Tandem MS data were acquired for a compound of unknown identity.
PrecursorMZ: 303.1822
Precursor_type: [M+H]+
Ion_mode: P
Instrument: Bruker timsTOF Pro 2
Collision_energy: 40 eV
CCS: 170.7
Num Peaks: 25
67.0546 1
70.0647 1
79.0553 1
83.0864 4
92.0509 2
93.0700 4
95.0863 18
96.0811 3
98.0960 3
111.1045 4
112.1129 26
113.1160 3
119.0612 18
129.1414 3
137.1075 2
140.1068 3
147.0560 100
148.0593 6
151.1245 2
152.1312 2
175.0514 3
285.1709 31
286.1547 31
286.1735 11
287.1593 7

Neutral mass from [M+H]+: 303.1822 - 1.0073 = 302.1749 Da.
At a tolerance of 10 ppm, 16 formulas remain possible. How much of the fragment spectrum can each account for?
C16H22N4O2 +2.1 ppm, 90%
C11H23ClN8 +5.0 ppm, 73%
C9H19FN10O +7.2 ppm, 55%
C11H20F2N8 -9.8 ppm, 67%
Peak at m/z 285.1709: consistent with C16H21N4O+ from C16H22N4O2, impossible for C11H23ClN8.
Record: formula C16H22N4O2; mass accuracy +2.1 ppm; RDBE 8; chosen by fragment support.
Product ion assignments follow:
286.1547 C16H20N3O2+, loss of ammonia (H3N)
285.1709 C16H21N4O+, loss of water (H2O)
147.0560 C8H7N2O+, loss of C8H16N2O
112.1129 C7H14N+, loss of C9H9N3O2
95.0863 C7H11+, loss of C9H12N4O2
Annotated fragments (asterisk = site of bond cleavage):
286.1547 *CC1C(C)CCCN1C(=O)Cn1c(=O)[nH]c2ccccc21
147.0560 *Cn1c(=O)[nH]c2ccccc21
It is 1-{2-[2-(aminomethyl)-3-methylpiperidin-1-yl]-2-oxoethyl}-2,3-dihydro-1H-1,3-benzodiazol-2-one, C16H22N4O2; SMILES string CC1CCCN(C(=O)Cn2c(=O)[nH]c3ccccc32)C1CN.
Remember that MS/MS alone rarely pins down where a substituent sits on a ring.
